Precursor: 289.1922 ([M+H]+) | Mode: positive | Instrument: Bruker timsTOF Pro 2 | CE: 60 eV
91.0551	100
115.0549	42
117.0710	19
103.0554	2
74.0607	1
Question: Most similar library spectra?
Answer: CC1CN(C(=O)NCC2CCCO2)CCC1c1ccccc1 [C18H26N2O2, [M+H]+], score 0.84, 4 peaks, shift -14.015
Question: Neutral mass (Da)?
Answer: 288.1838
Question: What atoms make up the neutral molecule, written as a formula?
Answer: C17H24N2O2
Question: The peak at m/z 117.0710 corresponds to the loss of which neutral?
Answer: C8H16N2O2
Question: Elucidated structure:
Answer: CC(NC(=O)N1CCOC(Cc2ccccc2)C1)C1CC1
Question: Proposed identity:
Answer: 2-benzyl-N-(1-cyclopropylethyl)morpholine-4-carboxamide
